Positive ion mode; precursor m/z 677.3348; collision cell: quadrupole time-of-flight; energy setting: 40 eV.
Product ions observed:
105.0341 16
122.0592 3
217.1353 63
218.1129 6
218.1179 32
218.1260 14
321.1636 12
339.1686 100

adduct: [2M+H]+
formula: C20H22N2O3
name: N-{4-[(phenylformamido)methyl]oxan-4-yl}benzamide
smiles: O=C(NCC1(NC(=O)c2ccccc2)CCOCC1)c1ccccc1
